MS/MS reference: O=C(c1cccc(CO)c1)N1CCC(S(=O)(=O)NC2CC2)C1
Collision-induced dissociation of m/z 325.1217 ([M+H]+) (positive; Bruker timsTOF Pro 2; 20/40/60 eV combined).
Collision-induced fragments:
325.122(14) "C15H21N2O4S+";
307.111(5) "C15H19N2O3S+";
135.045(100) "C8H7O2+";
119.050(9) "C8H7O+";
107.050(12) "C7H7O+";
91.055(2) "C7H7+";
89.039(51) "C7H5+";
77.038(3) "C6H5+"
CCS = 174.5
